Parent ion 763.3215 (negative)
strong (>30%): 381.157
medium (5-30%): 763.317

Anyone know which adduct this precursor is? [2M-H]-. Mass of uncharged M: 382.1641. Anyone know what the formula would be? C20H22N4O4. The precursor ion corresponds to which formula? C40H43N8O8-. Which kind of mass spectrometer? Bruker timsTOF Pro 2. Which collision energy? 20 eV. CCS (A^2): 261.0.
